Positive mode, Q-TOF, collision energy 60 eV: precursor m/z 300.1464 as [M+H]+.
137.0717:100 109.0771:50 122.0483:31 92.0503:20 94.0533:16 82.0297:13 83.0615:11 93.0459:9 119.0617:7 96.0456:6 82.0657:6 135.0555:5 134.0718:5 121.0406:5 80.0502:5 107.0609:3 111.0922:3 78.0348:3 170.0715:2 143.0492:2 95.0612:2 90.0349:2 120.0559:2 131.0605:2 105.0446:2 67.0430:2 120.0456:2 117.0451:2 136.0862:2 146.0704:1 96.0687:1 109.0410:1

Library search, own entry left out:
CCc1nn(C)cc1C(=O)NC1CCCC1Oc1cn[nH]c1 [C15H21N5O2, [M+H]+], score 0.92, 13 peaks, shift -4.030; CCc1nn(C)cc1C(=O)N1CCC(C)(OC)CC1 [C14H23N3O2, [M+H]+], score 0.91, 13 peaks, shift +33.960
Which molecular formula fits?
C15H17N5O2
Fragment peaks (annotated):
137.0717 C7H9N2O+; 109.0771 C6H9N2+; 92.0503 C6H6N+
Putative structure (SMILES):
CCc1nn(C)cc1C(=O)Nc1cn(C)nc1-c1ccco1
Putative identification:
3-ethyl-N-[3-(furan-2-yl)-1-methyl-1H-pyrazol-4-yl]-1-methyl-1H-pyrazole-4-carboxamide
